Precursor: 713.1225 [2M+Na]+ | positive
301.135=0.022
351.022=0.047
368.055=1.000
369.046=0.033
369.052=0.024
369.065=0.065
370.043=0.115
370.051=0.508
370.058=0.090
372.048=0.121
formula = C14H17Cl2N3O3
smiles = NC(=O)NC(=O)CCN1CCOC(c2ccc(Cl)c(Cl)c2)C1
instrument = Bruker timsTOF Pro 2
collision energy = stepped 20/40/60 eV
